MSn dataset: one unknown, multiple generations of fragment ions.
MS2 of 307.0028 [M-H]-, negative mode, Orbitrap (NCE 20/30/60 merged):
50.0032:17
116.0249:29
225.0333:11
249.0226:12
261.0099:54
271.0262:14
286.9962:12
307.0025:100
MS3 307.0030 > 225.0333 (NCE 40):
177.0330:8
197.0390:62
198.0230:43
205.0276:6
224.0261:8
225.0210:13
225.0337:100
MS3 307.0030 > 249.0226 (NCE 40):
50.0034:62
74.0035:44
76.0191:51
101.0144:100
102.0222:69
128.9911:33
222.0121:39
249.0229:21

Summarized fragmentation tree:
C12H5ClFN4O3- -(ClHNO2)-> C12H4FN3O-
Elemental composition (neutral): C12H6ClFN4O3. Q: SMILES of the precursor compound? O=[N+]([O-])c1c(Nc2cc(F)cc(Cl)c2)ccc2nonc12.
